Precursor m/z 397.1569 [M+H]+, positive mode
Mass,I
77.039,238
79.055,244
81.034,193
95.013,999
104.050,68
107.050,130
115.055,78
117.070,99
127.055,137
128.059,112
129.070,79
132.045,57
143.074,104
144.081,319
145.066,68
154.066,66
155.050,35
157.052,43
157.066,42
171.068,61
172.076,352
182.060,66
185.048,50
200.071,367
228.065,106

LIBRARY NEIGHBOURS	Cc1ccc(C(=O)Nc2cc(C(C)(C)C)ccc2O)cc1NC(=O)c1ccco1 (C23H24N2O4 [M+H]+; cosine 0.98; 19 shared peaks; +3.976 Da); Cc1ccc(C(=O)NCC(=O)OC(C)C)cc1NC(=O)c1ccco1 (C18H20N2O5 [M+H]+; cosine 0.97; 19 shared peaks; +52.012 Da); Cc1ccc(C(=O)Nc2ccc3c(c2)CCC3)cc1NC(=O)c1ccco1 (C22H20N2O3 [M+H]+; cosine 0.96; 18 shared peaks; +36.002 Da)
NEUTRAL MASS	396.1485
CANDIDATE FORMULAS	C22H21FN2O4 (+2.7 ppm), C22H22ClFN4 (-5.2 ppm), C17H30ClFN2OS2 (+6.1 ppm); 139 CHNOPSFCl formulas within 10 ppm
FORMULA	C22H21FN2O4
PRECURSOR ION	C22H22FN2O4+
SMILES	CCCOc1cc(F)ccc1NC(=O)c1ccc(C)c(NC(=O)c2ccco2)c1
INSTRUMENT	Bruker timsTOF Pro 2
COLLISION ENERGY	60 eV
CCS	198.9
